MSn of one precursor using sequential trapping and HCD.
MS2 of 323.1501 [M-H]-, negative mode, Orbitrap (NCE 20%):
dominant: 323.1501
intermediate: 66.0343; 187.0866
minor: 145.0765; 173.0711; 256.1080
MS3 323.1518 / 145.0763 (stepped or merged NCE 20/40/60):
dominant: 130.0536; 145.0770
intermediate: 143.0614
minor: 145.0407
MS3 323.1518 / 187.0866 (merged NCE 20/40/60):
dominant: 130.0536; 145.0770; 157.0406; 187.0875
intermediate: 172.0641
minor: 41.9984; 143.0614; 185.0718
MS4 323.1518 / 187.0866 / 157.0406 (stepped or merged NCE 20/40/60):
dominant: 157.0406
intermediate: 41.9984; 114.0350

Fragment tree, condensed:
C18H19N4O2-, minus C9H10N2O2 gives C9H9N2-
C18H19N4O2-, minus C7H8N2O gives C11H11N2O-, minus C2H6 gives C9H5N2O-
1. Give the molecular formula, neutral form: C18H20N4O2
2. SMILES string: CC(=O)Nc1cccc2c1ccn2CC(=O)NCCn1cccc1
